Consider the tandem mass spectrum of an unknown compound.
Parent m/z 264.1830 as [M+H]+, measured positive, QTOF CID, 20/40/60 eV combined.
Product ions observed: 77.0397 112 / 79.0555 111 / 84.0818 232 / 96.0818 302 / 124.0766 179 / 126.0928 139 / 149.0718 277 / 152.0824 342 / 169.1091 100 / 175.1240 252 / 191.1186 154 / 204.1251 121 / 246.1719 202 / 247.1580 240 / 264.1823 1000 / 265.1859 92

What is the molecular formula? C13H21N5O. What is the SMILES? CCc1c(C(=O)N2CC3CCC3(N)C2)nnn1CC.
